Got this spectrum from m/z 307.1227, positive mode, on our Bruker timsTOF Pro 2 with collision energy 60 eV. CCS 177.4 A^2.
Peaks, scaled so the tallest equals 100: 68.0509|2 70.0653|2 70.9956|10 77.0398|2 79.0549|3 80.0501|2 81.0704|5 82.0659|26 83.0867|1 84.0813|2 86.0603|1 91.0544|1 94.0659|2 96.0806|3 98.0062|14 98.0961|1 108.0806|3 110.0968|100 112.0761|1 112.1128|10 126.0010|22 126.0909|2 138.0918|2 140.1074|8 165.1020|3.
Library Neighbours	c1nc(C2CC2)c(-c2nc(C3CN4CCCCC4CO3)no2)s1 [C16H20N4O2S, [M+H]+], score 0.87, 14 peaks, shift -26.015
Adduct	[M+H]+
Neutral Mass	306.1150
Formula	C14H18N4O2S
Fragments	110.0968 C7H12N+, 98.0062 C4H4NS+, 82.0659 C5H8N+
Groups	tertiary amine; piperidine; morpholine; thiazole
Name	5-(4-methyl-1,3-thiazol-5-yl)-3-{octahydropyrido[2,1-c][1,4]oxazin-3-yl}-1,2,4-oxadiazole
Smiles	Cc1ncsc1-c1nc(C2CN3CCCCC3CO2)no1
